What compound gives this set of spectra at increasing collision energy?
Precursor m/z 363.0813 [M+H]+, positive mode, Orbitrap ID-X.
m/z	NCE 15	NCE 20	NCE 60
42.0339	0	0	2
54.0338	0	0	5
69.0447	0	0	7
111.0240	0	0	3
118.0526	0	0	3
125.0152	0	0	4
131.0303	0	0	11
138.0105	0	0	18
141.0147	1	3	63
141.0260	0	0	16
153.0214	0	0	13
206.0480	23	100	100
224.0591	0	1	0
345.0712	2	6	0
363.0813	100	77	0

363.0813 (C17H14ClF2N4O+) is most intense at low collision energy but is overtaken by 206.0480 (C10H9ClN3+) at high collision energy.
Q: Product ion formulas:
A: 206.0480 C10H9ClN3+, 141.0147 C7H3F2O+
Q: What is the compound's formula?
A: C17H13ClF2N4O
Q: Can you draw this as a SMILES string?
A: O=C(NCCc1nc(-c2ccc(Cl)cc2)n[nH]1)c1cc(F)cc(F)c1
